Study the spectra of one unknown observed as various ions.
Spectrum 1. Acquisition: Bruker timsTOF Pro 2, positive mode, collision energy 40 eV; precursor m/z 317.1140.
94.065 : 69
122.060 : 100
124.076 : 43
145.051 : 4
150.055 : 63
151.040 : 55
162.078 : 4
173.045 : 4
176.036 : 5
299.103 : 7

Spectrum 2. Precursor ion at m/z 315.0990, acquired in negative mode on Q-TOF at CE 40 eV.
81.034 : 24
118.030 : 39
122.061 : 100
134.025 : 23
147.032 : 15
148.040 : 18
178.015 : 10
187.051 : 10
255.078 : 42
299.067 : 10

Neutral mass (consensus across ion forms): 316.1067 from 317.1140 as [M+H]+; 316.1063 from 315.0990 as [M-H]-
1. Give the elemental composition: C16H16N2O5
2. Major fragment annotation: from the [M-H]- precursor, 255.078 C14H11N2O3-, 148.040 C8H6NO2-, 134.025 C7H4NO2-, 122.061 C7H8NO-, 118.030 C7H4NO-
3. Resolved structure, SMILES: N(C(=O)c1oc(C2CC2)nc1C)c1ccc(C(=O)O)c(OC)c1
